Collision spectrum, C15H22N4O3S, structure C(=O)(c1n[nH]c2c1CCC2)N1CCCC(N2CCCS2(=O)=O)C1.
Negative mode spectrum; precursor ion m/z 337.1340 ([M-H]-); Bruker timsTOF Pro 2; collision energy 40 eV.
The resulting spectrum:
strong (>30%): 120.013 [C3H6NO2S-] 91.981 [CH2NO2S-] 216.115 [C12H14N3O-]
medium (5-30%): 64.970 [HO2S-]
weak (<5%): 63.962 [O2S-]
